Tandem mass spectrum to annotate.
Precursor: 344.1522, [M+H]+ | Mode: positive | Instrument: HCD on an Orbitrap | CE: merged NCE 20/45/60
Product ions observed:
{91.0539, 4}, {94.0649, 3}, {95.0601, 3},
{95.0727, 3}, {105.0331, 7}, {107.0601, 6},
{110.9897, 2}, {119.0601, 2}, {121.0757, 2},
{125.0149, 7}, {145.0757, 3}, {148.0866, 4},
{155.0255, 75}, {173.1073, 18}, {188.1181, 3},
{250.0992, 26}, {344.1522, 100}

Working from [M+H]+: M = 344.1522 - 1.0073 = 343.1449 Da.
22 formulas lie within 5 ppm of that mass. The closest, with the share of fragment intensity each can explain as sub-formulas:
C18H22N3O2P -0.1 ppm, 99%
C19H22ClN3O -0.6 ppm, 99%
C15H23FN3O3P -3.4 ppm, 99%
NOTE: C19H22ClN3O and C18H22N3O2P tie on coverage -> reporting C19H22ClN3O (-0.6 ppm, RDBE 10)
Main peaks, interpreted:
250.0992 C14H17ClNO+, loss of C5H6N2
173.1073 C11H13N2+, loss of C8H10ClNO
155.0255 C8H8ClO+, loss of C11H15N3
125.0149 C7H6Cl+, loss of C12H17N3O; chlorobenzyl
105.0331 C7H5O+, loss of C12H18ClN3
Putative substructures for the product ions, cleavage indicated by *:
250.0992 *CC1CCN(Cc2cccc(OC)c2Cl)C1C*
173.1073 *CCC1CN(c2ccccn2)CC1*
155.0255 *Cc1cccc(OC)c1Cl
125.0149 *Cc1cccc(*)c1Cl
Answer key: 2-{1-[(2-chloro-3-methoxyphenyl)methyl]-octahydropyrrolo[2,3-c]pyrrol-5-yl}pyridine (C19H22ClN3O); SMILES COc1cccc(CN2CCC3CN(c4ccccn4)CC32)c1Cl
